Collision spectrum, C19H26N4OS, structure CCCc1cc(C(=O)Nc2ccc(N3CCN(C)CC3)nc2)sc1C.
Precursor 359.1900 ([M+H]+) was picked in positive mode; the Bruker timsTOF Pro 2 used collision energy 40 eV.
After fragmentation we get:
above 30% of base peak: 162.067 302.133
5-30%: 167.053 273.094 328.149
below 5%: 135.079 136.087 137.072 188.083 288.117
CCS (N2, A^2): 201.0
